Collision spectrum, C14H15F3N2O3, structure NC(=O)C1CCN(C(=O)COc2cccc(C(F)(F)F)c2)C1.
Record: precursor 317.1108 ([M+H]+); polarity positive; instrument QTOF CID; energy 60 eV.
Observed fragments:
| mass/charge | relative abundance |
| --- | --- |
| 70.0656 | 2 |
| 95.0295 | 6 |
| 125.0203 | 2 |
| 127.0360 | 16 |
| 145.0263 | 100 |
| 147.0423 | 3 |
| 173.0325 | 5 |
Ion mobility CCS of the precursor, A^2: 170.6
